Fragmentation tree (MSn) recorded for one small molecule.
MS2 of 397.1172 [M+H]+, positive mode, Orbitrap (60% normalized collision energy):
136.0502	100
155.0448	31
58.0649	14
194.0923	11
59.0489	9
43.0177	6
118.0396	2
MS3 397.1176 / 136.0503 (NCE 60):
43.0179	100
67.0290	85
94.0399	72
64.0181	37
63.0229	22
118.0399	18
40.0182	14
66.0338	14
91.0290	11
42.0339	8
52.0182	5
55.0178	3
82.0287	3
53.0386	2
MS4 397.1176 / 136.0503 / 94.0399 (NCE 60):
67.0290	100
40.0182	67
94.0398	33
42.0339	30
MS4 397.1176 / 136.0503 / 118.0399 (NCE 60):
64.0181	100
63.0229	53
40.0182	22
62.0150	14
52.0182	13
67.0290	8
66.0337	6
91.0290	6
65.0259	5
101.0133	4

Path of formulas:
C19H18ClN6O2+, minus C13H12ClN3O gives C6H6N3O+, minus C2H2O gives C4H4N3+
C19H18ClN6O2+, minus C13H12ClN3O gives C6H6N3O+, minus H2O gives C6H4N3+
Question: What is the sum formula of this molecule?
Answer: C19H17ClN6O2
Question: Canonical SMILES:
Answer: CC(=O)c1cc(C(=O)NC(C)Cn2ccc(-c3ccc(C#N)c(Cl)c3)n2)[nH]n1
